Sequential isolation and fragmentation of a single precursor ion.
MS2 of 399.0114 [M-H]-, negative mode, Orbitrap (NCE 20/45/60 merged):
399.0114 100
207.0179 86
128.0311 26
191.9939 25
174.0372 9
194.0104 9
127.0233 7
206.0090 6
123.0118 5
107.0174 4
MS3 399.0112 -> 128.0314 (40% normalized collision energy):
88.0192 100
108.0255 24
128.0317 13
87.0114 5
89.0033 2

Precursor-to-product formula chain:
C16H13F2N2O2S3- -(C10H9NO2S3)-> C6H4F2N-
{"formula": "C16H14F2N2O2S3", "smiles": "CCc1nc(-c2cc(S(=O)(=O)Nc3ccc(F)cc3F)c(C)s2)cs1"}
